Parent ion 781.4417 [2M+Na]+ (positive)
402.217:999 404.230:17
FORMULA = C23H29N3O2
INSTRUMENT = Bruker timsTOF Pro 2
COLLISION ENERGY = 20 eV
CCS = 275.2
